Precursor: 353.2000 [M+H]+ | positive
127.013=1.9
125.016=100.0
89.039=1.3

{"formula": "C19H29ClN2O2", "fragments": "125.016 C7H6Cl+", "diagnostic_ions": "125.016 = chlorobenzyl", "rdbe": "6", "smiles": "CCN(Cc1ccccc1Cl)C(=O)NCC1CCOC1C(C)(C)C", "instrument": "Bruker timsTOF Pro 2", "collision_energy": "40 eV", "ccs": "182.4"}
